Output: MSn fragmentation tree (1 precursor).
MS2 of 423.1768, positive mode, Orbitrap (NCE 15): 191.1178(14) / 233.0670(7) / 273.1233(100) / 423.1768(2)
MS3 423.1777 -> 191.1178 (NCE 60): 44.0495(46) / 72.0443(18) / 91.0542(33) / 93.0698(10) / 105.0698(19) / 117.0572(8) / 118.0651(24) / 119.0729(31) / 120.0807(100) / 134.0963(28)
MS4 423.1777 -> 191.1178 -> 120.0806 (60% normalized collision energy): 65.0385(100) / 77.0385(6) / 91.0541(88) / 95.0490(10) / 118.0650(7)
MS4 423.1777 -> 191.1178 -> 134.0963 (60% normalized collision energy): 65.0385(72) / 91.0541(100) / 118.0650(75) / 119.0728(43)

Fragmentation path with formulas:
C21H23N6O4+ -(C10H8N4O3)-> C11H15N2O+ -(C3H5NO)-> C8H10N+
C21H23N6O4+ -(C10H8N4O3)-> C11H15N2O+ -(C2H3NO)-> C9H12N+
Ion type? [M+H]+
Proposed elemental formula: C21H22N6O4
2D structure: Cc1ccc(N2CCN(C(=O)CCC(=O)Nc3ccc4[nH]c(=O)[nH]c4n3)CC2=O)cc1
